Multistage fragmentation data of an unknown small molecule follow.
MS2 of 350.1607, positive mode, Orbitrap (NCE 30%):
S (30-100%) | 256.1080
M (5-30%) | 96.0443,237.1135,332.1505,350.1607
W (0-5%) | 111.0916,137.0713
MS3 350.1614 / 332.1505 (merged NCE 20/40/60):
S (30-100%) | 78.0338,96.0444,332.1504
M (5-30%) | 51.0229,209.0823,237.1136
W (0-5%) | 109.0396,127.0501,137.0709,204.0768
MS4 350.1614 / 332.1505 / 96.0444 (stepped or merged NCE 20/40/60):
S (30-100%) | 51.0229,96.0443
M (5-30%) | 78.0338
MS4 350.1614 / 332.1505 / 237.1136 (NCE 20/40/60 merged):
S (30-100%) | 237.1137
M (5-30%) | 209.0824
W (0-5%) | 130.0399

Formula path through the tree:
C19H20N5O2+, minus H2O gives C19H18N5O+, minus C5H5NO gives C14H13N4+
Precursor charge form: [M+H]+
Formula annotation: C19H19N5O2
Any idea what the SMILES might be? CCn1nc(C)cc1C(=O)Nc1cccc(C(=O)Nc2ccccn2)c1
